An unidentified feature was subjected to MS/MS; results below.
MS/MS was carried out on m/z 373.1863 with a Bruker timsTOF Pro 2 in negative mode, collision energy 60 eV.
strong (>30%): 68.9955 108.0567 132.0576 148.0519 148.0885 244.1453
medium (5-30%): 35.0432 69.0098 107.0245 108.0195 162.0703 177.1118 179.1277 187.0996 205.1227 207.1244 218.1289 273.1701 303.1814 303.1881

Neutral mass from [M-H]-: 373.1863 + 1.0073 = 374.1936 Da.
My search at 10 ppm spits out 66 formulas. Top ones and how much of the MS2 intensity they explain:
C17H25F3N4O2 +1.6 ppm, 86%
C13H27N8O3P -2.1 ppm, 85%
C15H22N10O2 +2.3 ppm, 81%
C15H30F3N2O3P -2.8 ppm, 84%
C19H26N4O4 -4.9 ppm, 81%
Tie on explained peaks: C17H25F3N4O2 vs C13H27N8O3P. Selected C17H25F3N4O2 at +1.6 ppm, RDBE 6.
Candidate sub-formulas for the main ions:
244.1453 C14H18N3O-, loss of C3H6F3NO
148.0885 C8H10N3-, loss of C9H14F3NO2
148.0519 C7H6N3O-, loss of C10H18F3NO
108.0567 C5H6N3-, loss of C12H18F3NO2
68.9955 CF3-, loss of C16H24N4O2
Verdict: O=C(Nc1c[nH]nc1C1CCCN(CC(O)C(F)(F)F)C1)C1CCCC1 (formula C17H25F3N4O2).
Record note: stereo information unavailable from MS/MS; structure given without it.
